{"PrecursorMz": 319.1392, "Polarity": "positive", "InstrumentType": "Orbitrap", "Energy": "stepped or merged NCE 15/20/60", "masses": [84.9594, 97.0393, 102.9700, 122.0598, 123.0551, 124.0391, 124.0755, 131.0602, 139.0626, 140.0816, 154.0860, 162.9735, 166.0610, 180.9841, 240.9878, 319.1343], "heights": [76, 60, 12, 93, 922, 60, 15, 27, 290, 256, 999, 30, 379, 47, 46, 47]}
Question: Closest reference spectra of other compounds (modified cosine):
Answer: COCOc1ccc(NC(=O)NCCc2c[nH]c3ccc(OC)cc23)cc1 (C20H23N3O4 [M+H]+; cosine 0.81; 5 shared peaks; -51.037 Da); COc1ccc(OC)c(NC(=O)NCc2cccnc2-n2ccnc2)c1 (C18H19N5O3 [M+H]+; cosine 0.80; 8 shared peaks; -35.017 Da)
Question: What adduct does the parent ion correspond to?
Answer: [M+H]+
Question: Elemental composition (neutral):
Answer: C15H18N4O4
Question: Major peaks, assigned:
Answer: 166.0610 C7H8N3O2+, 154.0860 C8H12NO2+, 140.0816 C6H10N3O+, 139.0626 C7H9NO2+, 123.0551 C6H7N2O+, 122.0598 C7H8NO+, 97.0393 C4H5N2O+
Question: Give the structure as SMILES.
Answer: COc1ccc(NC(=O)NCCn2ncccc2=O)c(OC)c1
